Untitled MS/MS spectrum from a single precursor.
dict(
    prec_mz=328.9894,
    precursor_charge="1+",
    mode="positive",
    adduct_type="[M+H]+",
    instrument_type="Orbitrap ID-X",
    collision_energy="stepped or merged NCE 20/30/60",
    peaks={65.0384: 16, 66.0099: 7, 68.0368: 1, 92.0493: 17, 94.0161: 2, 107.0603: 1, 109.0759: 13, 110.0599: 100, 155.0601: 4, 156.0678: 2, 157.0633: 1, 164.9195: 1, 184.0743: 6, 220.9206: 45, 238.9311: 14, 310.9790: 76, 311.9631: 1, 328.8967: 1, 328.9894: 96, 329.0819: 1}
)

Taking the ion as [M+H]+, the neutral mass is 328.9894 - 1.0073 = 327.9821 Da.
Elemental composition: C10H9IN4O, 0.0 ppm, RDBE 8.
Product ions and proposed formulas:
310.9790 C10H8IN4+, loss of water (H2O)
220.9206 C4H2IN2O+, loss of C6H8N2
184.0743 C10H8N4+, loss of H2IO
109.0759 C6H9N2+, loss of C4HIN2O
92.0493 C6H6N+, loss of C4H4IN3O
Conclusion: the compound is O=C(NCc1ccccn1)c1[nH]ncc1I, formula C10H9IN4O.
